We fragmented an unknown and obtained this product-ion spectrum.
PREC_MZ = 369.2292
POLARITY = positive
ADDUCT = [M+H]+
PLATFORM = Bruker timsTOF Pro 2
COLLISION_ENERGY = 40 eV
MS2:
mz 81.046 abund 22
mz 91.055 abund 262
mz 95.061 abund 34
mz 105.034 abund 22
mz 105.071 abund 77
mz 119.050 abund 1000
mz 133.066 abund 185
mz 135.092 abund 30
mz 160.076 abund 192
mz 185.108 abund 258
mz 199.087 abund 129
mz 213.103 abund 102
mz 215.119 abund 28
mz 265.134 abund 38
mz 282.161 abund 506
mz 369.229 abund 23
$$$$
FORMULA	C21H28N4O2
NAME	4-[(3-{3-[(1-methyl-1H-pyrazol-4-yl)methyl]pyrrolidine-1-carbonyl}phenyl)methyl]morpholine
SMILES	Cn1cc(CC2CCN(C(=O)c3cccc(CN4CCOCC4)c3)C2)cn1
